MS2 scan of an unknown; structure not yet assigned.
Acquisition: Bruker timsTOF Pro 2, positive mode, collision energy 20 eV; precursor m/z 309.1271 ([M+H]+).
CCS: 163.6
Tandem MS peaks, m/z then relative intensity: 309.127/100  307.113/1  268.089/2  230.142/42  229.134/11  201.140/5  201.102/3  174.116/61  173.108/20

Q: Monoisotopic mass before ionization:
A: 308.1195
Q: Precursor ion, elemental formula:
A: C15H21N2O3S+
Q: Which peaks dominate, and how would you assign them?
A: 230.142 C14H18N2O+, 229.134 C14H17N2O+, 201.140 C13H17N2+, 174.116 C11H14N2+, 173.108 C11H13N2+
Q: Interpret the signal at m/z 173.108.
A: C11H13N2+
Q: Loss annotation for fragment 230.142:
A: CH3O2S
Q: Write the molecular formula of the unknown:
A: C15H20N2O3S
Q: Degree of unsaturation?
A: 7
Q: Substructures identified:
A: amide, aniline nitrogen, benzene ring
Q: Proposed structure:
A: CC(C(=O)N1CCN(C2CC2)c2ccccc21)S(C)(=O)=O
